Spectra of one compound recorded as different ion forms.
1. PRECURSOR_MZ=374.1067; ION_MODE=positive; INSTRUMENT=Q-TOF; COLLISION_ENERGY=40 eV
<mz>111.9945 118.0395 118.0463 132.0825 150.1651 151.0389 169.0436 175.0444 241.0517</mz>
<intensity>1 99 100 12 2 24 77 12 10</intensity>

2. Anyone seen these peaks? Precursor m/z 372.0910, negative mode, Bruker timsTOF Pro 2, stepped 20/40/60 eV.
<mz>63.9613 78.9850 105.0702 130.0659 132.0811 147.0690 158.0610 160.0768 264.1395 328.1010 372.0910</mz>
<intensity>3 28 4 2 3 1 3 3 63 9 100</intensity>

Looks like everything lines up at 373.0994 from 374.1067 as [M+H]+, 373.0983 from 372.0910 as [M-H]- neutral.
What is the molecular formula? C19H19NO5S. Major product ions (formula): from the [M-H]- precursor, 328.1010 C18H18NO3S-, 160.0768 C10H10NO-, 158.0610 C10H8NO-, 105.0702 C8H9-, 78.9850 CH3O2S-. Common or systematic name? 2-[3-(methanesulfonylmethyl)benzoyl]-1,2,3,4-tetrahydroisoquinoline-3-carboxylic acid. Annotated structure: CS(=O)(=O)Cc1cccc(C(=O)N2Cc3ccccc3CC2C(=O)O)c1.
